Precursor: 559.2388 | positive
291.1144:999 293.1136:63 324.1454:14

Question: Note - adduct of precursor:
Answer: [2M+Na]+
Question: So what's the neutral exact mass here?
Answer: 268.1245
Question: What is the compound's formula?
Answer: C13H20N2O2S
Question: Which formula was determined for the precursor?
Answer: C26H40N4NaO4S2+
Question: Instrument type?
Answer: Bruker timsTOF Pro 2
Question: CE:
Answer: 20 eV
Question: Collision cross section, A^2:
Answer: 240.4
